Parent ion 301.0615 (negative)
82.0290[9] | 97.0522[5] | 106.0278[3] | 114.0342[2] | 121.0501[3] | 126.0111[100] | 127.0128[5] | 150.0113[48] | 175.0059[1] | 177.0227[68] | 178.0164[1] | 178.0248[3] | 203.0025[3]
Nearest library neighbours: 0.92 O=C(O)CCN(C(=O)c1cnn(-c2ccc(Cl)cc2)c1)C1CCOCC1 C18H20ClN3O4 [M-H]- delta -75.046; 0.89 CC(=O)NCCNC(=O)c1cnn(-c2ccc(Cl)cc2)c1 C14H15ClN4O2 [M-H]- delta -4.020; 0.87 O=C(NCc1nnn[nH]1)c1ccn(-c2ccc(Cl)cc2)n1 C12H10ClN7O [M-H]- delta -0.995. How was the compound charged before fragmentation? [M-H]-. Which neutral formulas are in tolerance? C13H11ClN6O (+1.6 ppm), C9H17F2N2O3PS (+7.3 ppm), C14H14N4S2 (+9.2 ppm); 64 CHNOPSFCl formulas within 10 ppm. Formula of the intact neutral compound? C13H11ClN6O. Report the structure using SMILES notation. Cn1cnc(NC(=O)c2cnn(-c3ccc(Cl)cc3)c2)n1. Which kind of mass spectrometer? Bruker timsTOF Pro 2. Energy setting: 40 eV. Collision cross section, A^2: 179.6.
